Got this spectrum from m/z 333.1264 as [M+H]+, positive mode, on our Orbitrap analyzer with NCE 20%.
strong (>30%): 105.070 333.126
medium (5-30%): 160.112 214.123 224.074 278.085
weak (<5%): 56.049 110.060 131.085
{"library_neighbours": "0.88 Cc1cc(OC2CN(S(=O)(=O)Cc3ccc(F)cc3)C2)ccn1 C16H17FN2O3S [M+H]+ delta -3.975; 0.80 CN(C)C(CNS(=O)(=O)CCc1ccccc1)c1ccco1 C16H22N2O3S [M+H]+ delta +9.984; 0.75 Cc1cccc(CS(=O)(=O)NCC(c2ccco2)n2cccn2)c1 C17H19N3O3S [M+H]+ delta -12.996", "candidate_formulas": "C17H20N2O3S (-1.0 ppm), C17H17F5O (-2.5 ppm), C7H16ClF3N10 (-2.6 ppm); 37 CHNOPSFCl formulas within 5 ppm", "formula": "C17H20N2O3S", "rdbe": "9", "smiles": "O=S(=O)(CCc1ccccc1)N1CC(Oc2ccnc(C)c2)C1", "name": "2-methyl-4-{[1-(2-phenylethanesulfonyl)azetidin-3-yl]oxy}pyridine"}
